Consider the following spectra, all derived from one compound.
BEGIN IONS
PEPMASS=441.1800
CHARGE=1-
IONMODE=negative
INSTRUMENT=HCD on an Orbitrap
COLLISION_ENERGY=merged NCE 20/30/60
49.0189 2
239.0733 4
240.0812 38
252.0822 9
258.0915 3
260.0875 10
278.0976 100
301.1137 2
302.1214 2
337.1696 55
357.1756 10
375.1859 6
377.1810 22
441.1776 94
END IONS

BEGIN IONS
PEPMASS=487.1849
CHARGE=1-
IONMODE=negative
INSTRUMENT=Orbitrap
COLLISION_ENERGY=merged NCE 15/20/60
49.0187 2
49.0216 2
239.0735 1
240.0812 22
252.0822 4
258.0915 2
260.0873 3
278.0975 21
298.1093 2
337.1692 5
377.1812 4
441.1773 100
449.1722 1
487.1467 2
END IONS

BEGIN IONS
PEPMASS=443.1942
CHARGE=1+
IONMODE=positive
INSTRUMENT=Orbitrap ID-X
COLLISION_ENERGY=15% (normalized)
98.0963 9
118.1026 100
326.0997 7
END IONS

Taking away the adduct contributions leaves 442.1873 from 441.1800 as [M-H]-, 442.1867 from 487.1849 as [M+HCOO]-, 442.1869 from 443.1942 as [M+H]+.
Q: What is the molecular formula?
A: C25H25F3N2O2
Q: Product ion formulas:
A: from the [M+H]+ precursor, 326.0997 C19H14F2NO2+, 118.1026 C6H13FN+, 98.0963 C6H12N+
Q: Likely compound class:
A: Alkaloids and derivatives > Harmala alkaloids
Q: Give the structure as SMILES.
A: CC1Cc2c([nH]c3ccccc23)C(c2c(F)cc(C=CC(=O)O)cc2F)N1CC(C)(C)F
